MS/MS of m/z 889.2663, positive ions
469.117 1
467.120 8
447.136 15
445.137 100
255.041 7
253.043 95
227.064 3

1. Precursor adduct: [2M+H]+
2. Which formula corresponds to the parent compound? C21H24N4O3S2
3. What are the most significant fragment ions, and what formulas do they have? 253.043 C14H9N2OS+; 227.064 C13H11N2S+
4. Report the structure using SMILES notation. N1(S(C)(=O)=O)CCC(CNC(=O)c2cn(-c3ccccc3)nc2-c2cccs2)CC1
5. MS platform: Bruker timsTOF Pro 2
6. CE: stepped 20/40/60 eV
7. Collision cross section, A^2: 285.1
